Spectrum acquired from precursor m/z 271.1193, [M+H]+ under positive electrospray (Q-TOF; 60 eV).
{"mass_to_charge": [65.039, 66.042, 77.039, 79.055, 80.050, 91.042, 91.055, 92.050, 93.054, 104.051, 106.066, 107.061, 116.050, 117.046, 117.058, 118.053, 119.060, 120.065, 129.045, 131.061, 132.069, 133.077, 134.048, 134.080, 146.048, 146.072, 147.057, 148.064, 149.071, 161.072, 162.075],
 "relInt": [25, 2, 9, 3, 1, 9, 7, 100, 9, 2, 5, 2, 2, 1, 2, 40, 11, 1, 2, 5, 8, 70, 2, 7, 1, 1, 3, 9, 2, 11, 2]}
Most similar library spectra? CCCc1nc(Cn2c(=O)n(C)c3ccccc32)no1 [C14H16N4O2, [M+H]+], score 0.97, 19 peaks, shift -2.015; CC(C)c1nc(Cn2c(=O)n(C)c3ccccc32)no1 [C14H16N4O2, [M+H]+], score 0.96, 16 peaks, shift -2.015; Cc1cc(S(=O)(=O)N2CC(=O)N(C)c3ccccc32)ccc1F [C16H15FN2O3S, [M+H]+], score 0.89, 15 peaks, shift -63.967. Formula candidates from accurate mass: C11H23FO2S2 (-1.2 ppm), C14H14N4O2 (+1.3 ppm), C10H19FO7 (+2.0 ppm), C10H22O6S (-6.2 ppm), C9H20FN2O4P (-9.1 ppm); 22 CHNOPSFCl formulas within 10 ppm. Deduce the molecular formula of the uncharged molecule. C14H14N4O2. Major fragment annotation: 161.072 C9H9N2O+; 133.077 C8H9N2+; 118.053 C7H6N2+. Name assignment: 1-[(5-cyclopropyl-1,2,4-oxadiazol-3-yl)methyl]-3-methyl-2,3-dihydro-1H-1,3-benzodiazol-2-one. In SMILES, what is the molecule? Cn1c(=O)n(Cc2noc(C3CC3)n2)c2ccccc21.
